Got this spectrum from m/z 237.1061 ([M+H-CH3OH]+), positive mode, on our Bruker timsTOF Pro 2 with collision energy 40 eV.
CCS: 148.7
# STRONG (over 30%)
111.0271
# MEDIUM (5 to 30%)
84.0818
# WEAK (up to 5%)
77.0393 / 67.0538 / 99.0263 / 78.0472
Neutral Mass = 268.1245
Precursor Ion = C12H17N2OS+
Formula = C13H20N2O2S
Rdbe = 5
Groups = methoxy, urea, thiophene
Smiles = COC1(CNC(=O)NCCc2ccsc2)CCC1
Name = 3-[(1-methoxycyclobutyl)methyl]-1-[2-(thiophen-3-yl)ethyl]urea
